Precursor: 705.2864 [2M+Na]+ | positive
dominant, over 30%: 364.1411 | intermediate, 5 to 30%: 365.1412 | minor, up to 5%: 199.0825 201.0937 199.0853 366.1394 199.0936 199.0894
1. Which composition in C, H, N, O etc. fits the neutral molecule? C17H19N5O3
2. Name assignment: N2-[6-(methoxymethyl)pyrimidin-4-yl]-1,2,3,4-tetrahydroisoquinoline-2,5-dicarboxamide
3. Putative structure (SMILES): COCc1cc(NC(=O)N2CCc3c(cccc3C(N)=O)C2)ncn1
4. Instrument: Bruker timsTOF Pro 2
5. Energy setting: 40 eV
6. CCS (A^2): 241.6
